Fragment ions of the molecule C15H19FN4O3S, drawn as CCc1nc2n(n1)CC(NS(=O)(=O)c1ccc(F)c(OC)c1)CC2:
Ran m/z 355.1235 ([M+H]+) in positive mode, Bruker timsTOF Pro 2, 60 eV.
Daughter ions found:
77.0392 6
78.0341 4
95.0296 17 C6H4F+
95.0613 4
96.0561 11 C4H6N3+
109.0642 5 C7H9O+
110.0169 11
110.0720 5
111.0797 100
124.0879 83
125.0405 15 C7H6FO+
126.1028 6 C6H12N3+
135.0793 6
136.0877 8
137.0827 10 C6H9N4+
138.1034 45
148.0879 11
150.1032 19
151.1001 7
165.1145 12
